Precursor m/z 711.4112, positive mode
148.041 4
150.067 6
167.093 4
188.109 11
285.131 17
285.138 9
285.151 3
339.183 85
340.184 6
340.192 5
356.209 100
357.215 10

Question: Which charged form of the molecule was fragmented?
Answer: [2M+H]+
Question: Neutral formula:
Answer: C19H25N5O2
Question: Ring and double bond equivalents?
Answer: 10
Question: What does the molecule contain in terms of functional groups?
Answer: amide; tertiary amine; benzene ring; pyrazole
Question: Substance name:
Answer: 4-(4-{[methyl(prop-2-en-1-yl)amino]methyl}benzamido)-3-(propan-2-yl)-1H-pyrazole-5-carboxamide
Question: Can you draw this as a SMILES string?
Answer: C=CCN(C)Cc1ccc(C(=O)Nc2c(C(C)C)n[nH]c2C(N)=O)cc1
Question: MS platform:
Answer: Bruker timsTOF Pro 2
Question: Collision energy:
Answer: 40 eV
Question: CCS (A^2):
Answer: 267.1
